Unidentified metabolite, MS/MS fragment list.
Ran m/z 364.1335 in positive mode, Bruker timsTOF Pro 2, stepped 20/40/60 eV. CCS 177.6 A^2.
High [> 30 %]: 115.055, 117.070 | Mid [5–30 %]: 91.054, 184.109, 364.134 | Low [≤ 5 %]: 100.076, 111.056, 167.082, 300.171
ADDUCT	[M+H]+
FORMULA	C17H21N3O4S
SMILES	Cc1noc(C2CCC(CNS(=O)(=O)C3Cc4ccccc4C3)O2)n1
